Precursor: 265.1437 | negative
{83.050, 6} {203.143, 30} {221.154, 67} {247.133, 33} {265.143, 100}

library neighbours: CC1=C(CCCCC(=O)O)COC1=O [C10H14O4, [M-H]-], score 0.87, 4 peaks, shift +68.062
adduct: [M-H]-
neutral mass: 266.1518
candidate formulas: C9H23N4O3P (+0.7 ppm), C16H23FS (+2.0 ppm), C13H24F2OS (-2.3 ppm), C15H22O4 (-3.1 ppm); 6 CHNOPSFCl formulas within 5 ppm
formula: C15H22O4
neutral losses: H2O (water) to 247.133; CO2 (carbon dioxide) to 221.154
class: Prenol lipids / Terpene lactones
name: (4aR,5S)-9,9a-dihydroxy-3,4a,5-trimethyl-5,6,7,8,8a,9-hexahydro-4H-benzo[f][1]benzofuran-2-one
smiles: CC1=C2CC3(C)C(C)CCCC3C(O)C2(O)OC1=O
instrument: Orbitrap ID-X
collision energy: 20% (normalized)
